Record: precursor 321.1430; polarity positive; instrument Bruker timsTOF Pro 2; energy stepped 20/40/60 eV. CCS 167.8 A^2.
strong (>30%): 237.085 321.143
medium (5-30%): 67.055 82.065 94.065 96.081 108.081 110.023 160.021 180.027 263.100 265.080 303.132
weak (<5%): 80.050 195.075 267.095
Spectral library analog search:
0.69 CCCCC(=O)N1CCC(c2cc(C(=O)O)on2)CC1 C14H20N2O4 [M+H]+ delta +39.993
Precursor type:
[M+H]+
Identify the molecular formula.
C14H19F3N2O3
Ion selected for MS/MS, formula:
C14H20F3N2O3+
Give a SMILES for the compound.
C1(=O)CC(N2CC(C)OC(C3CC3)C2)C(=O)N1CC(F)(F)F
